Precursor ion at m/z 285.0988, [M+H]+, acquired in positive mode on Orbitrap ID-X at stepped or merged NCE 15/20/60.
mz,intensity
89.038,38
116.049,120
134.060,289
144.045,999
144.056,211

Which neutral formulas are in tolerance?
C14H12N4O3 (+2.1 ppm), C12H14F2N4S (+2.8 ppm), C14H20O2S2 (+3.7 ppm), C11H16ClF3N2O (+4.2 ppm), C13H17ClN2O3 (-4.4 ppm); 15 CHNOPSFCl formulas within 5 ppm
Deduce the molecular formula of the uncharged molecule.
C14H12N4O3
What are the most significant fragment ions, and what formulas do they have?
144.045 C9H6NO+, 116.049 C8H6N+
What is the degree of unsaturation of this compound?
11
Proposed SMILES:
COC(=O)c1[nH]ncc1NC(=O)c1ccc2cc[nH]c2c1
